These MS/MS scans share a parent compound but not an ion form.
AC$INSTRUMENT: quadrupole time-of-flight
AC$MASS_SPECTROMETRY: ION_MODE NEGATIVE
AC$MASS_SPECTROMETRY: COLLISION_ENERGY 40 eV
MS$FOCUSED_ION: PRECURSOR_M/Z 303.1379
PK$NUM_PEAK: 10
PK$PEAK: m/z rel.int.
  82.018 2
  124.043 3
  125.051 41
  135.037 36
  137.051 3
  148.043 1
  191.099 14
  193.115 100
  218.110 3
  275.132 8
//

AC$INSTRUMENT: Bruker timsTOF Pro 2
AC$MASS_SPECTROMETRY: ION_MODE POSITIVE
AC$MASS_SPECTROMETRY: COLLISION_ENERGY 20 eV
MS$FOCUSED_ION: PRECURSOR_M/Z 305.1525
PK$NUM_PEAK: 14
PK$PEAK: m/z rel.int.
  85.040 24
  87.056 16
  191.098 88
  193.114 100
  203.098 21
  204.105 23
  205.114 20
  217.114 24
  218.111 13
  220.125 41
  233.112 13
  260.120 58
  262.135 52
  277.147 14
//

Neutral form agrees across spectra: 304.1452 from 303.1379 as [M-H]-, 304.1452 from 305.1525 as [M+H]+.
- What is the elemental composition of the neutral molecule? C14H17FN6O
- Interpreted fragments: from the [M+H]+ precursor, 217.114 C13H14FN2+; 204.105 C12H13FN2+; 203.098 C12H12FN2+; 193.114 C11H14FN2+; 191.098 C11H12FN2+
- 2D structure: O=C(Cn1cnnn1)Nc1cc(F)ccc1N1CCCCC1
